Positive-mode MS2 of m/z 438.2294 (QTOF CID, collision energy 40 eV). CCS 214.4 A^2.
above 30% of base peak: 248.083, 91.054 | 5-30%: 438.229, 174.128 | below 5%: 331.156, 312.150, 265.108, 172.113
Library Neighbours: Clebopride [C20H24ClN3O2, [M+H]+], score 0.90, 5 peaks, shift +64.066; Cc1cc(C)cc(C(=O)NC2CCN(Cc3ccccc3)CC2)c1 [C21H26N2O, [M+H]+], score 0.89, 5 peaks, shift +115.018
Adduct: [M+H]+
Neutral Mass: 437.2216
Formula: C27H27N5O
Fragments: 265.108 C15H13N4O+, 248.083 C15H10N3O+, 174.128 C12H16N+, 172.113 C12H14N+, 91.054 C7H7+
Groups: amide; tertiary amine; benzene ring; pyridine; piperidine; pyrazole
Name: N-(1-benzylpiperidin-4-yl)-1-phenyl-3-(pyridin-3-yl)-1H-pyrazole-4-carboxamide
Smiles: O=C(NC1CCN(Cc2ccccc2)CC1)c1cn(-c2ccccc2)nc1-c1cccnc1
